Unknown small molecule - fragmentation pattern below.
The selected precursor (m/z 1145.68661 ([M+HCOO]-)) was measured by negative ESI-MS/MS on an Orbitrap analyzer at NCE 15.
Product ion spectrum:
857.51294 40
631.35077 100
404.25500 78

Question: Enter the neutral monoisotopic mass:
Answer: 1100.6886
Question: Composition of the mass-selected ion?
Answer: C61H93N8O13-
Question: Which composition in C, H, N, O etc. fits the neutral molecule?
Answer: C60H92N8O11
Question: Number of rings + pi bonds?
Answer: 19
Question: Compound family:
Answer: Organic acids and derivatives > Peptidomimetics
Question: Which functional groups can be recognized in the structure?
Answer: lactone; lactam; alcohol; benzene ring; pyrrolidine
Question: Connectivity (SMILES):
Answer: CCC(C)C1NC(=O)C2CCCN2C(=O)C(Cc2ccccc2)N(C)C(=O)C(Cc2ccccc2)NC(=O)C(C(C)C)N(C)C(=O)C(C(C)CC)OC(=O)C(C(C)(C)O)N(C)C(=O)C(CC(C)C)NC(=O)C(C(C)C)N(C)C1=O
Question: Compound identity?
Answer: Aureobasidin A
Question: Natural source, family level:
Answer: Dothioraceae
